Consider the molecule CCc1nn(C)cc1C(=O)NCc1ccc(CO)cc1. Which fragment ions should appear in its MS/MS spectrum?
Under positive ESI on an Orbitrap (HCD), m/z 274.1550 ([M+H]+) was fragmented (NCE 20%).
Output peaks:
274.155[0.25](C15H20N3O2+) 256.145[0.30](C15H18N3O+) 154.097[0.04](C7H12N3O+)
137.071[0.88](C7H9N2O+) 121.065[1.00](C8H9O+) 111.092[0.05](C6H11N2+)
93.070[0.09](C7H9+)
